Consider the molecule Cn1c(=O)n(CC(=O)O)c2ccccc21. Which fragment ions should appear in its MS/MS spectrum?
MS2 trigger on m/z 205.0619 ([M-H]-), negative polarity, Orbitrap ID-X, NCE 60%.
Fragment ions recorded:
tall, over 30%: [102.0344, 131.0609 [C8H7N2-], 132.0323 [C7H4N2O-], 147.0557 [C8H7N2O-]]
medium, 5 to 30%: [41.9981 [CNO-], 106.0656, 111.0249, 116.0373 [C7H4N2-], 117.0453 [C7H5N2-]]
